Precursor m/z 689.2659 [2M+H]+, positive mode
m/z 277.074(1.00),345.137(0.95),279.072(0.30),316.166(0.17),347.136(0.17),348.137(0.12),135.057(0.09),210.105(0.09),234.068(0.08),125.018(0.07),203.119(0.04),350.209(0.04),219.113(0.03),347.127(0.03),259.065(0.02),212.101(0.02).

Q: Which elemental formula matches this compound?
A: C19H21ClN2O2
Q: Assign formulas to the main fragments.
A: 345.137 C19H22ClN2O2+, 277.074 C14H14ClN2O2+, 234.068 C13H13ClNO+, 219.113 C12H15N2O2+, 210.105 C12H17ClN+, 203.119 C12H15N2O+
Q: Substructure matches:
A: amide; benzene ring; pyridine; aryl chloride
Q: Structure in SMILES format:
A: Cc1cc(=O)c(C(=O)N(Cc2ccccc2Cl)C2CCCC2)c[nH]1
Q: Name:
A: N-[(2-chlorophenyl)methyl]-N-cyclopentyl-6-methyl-4-oxo-1,4-dihydropyridine-3-carboxamide
Q: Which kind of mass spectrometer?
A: Bruker timsTOF Pro 2
Q: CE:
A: 40 eV
Q: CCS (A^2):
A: 254.8
